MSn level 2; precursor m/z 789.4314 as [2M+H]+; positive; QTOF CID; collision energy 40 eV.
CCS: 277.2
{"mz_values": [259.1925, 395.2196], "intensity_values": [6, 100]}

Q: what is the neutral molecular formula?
C21H26N6O2
Fragmentation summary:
395.2196 C21H27N6O2+; 259.1925 C15H23N4+
Resolved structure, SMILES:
c1coc(-c2noc(CN3CCC4(CC3)CC4c3nnc4n3CCCCC4)n2)c1
